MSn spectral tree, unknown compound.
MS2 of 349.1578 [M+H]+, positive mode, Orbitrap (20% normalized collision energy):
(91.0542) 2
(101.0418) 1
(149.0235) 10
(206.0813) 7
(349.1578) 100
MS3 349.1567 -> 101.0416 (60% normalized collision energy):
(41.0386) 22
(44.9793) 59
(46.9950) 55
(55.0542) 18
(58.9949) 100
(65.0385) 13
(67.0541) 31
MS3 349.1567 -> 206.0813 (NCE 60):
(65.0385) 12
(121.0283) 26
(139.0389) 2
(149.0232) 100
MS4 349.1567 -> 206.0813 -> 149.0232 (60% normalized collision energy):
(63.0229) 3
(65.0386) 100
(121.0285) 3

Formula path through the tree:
C18H25N2O3S+ -(C13H16N2O3)-> C5H9S+
C18H25N2O3S+ -(C7H13NS)-> C11H12NO3+ -(C3H7N)-> C8H5O3+
- Molecular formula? C18H24N2O3S
- Can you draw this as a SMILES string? O=C(c1ccc2c(c1)OCO2)N1CCCN(C2CCSCC2)CC1
